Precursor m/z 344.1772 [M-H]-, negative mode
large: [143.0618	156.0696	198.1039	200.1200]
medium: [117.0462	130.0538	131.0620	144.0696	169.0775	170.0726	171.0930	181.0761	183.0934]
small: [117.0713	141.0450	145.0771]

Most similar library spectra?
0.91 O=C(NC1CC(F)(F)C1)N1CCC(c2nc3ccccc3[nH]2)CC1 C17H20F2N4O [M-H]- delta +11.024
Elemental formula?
C22H23N3O
Structure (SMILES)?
O=C(C1CC1c1ccccc1)N1CCC(c2nc3ccccc3[nH]2)CC1
Q: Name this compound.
2-[1-(2-phenylcyclopropanecarbonyl)piperidin-4-yl]-1H-1,3-benzodiazole
MS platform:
Bruker timsTOF Pro 2
Collision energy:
60 eV
Collision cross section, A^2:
196.4
